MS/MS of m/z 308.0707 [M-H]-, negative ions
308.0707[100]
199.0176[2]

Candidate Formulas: C12H17ClFNO5 (+0.2 ppm), C13H15N3O4S (-1.1 ppm), C8H15F4N3O3S (+3.1 ppm), C8H18F3N3O2S2 (-4.1 ppm); 29 CHNOPSFCl formulas within 5 ppm
Formula: C13H15N3O4S
Precursor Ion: C13H14N3O4S-
Rdbe: 8
Groups: amide; phenol; sulfonamide; benzene ring
Smiles: CC1=NS(=O)(=O)NC(C)=C1CC(=O)Nc1cccc(O)c1
Instrument: Orbitrap ID-X
Collision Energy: 20% (normalized)
